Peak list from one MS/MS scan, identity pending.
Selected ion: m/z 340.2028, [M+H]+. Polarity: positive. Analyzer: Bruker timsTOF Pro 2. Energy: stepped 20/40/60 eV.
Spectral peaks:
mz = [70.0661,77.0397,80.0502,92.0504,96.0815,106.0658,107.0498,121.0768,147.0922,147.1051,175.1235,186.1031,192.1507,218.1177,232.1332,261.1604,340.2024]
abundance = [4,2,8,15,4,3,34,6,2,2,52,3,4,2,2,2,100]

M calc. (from [M+H]+): 340.2028 - 1.0073 = 339.1955 Da
Elemental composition C20H25N3O2 (+2.5 ppm, RDBE 10), picked from 29 formulas within 10 ppm.
Explaining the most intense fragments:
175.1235 C11H15N2+, loss of C9H11NO2
121.0768 C7H9N2+, loss of C13H17NO2
107.0498 C7H7O+, loss of C13H19N3O; hydroxybenzyl
92.0504 C6H6N+, loss of C14H20N2O2
80.0502 C5H6N+, loss of C15H20N2O2
Fragment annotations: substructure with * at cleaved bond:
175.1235 *C1CCN(Cc2ccncc2)CC1
107.0498 *Cc1ccc(O)cc1
92.0504 *Cc1ccncc1
80.0502 *c1ccncc1
The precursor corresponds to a C20H25N3O2 species with structure c1cc(CN2CCC(NC(=O)CCc3ccc(O)cc3)CC2)ccn1.
